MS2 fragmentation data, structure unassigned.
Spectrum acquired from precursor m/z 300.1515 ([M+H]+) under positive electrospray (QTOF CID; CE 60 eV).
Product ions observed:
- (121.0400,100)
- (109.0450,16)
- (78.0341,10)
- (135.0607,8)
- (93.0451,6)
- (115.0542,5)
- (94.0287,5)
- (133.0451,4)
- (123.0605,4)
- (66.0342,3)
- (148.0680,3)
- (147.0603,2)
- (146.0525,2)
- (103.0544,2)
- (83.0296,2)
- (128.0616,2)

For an [M+H]+ ion, the uncharged species has mass 300.1515 - 1.0073 = 299.1442 Da.
Accurate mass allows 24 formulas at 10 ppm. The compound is C17H18FN3O (+2.8 ppm, 10 rings plus double bonds).
Interpreting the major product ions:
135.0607 C9H8F+, loss of C8H11N3O
133.0451 C9H6F+, loss of C8H13N3O
123.0605 C8H8F+, loss of C9H11N3O
121.0400 C6H5N2O+, loss of C11H14FN
115.0542 C9H7+, loss of C8H12FN3O
109.0450 C7H6F+, loss of C10H13N3O; fluorobenzyl
94.0287 C5H4NO+, loss of C12H15FN2
93.0451 C5H5N2+, loss of C12H14FNO
78.0341 C5H4N+, loss of C12H15FN2O
Substructures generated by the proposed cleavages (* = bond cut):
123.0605 *CC(*)c1cccc(F)c1
121.0400 *C(=O)Nc1cccnc1
109.0450 *C(*)c1cccc(F)c1
93.0451 *Nc1cccnc1
Spectrum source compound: c1ccc(NC(=O)N2CC(C)CC2c2cccc(F)c2)cn1, C17H18FN3O.
